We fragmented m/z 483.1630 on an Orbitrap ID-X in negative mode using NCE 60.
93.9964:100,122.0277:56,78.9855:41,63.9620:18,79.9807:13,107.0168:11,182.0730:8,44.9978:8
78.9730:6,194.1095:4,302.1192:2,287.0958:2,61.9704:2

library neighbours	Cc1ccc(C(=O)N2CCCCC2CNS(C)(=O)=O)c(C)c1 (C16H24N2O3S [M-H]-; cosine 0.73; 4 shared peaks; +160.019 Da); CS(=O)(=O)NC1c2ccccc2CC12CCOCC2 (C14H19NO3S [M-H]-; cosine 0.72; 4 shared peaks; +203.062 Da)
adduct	[M+HCOO]-
neutral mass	438.1647
formula	C21H30N2O4S2
precursor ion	C22H31N2O6S2-
fragments	122.0277 C3H8NO2S-; 93.9964 CH4NO2S-; 78.9855 CH3O2S-
rdbe	8
class	Benzene and substituted derivatives / Biphenyls and derivatives
name	Mibampator
smiles	CC(CNS(=O)(=O)C(C)C)c1ccc(-c2ccc(CCNS(C)(=O)=O)cc2)cc1
